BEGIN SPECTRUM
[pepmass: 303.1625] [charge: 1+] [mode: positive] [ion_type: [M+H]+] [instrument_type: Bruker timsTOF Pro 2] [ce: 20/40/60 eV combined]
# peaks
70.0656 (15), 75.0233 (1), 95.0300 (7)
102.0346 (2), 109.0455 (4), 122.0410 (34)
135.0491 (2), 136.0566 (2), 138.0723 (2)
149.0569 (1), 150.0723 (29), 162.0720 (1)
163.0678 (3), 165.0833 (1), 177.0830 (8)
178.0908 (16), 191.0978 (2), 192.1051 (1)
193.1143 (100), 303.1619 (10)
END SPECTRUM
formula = C16H19FN4O
groups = tertiary amine, aniline nitrogen, benzene ring, piperazine, aryl fluoride
smiles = Fc1ccccc1N1CCN(Cc2noc(C3CC3)n2)CC1
name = 1-[(5-cyclopropyl-1,2,4-oxadiazol-3-yl)methyl]-4-(2-fluorophenyl)piperazine
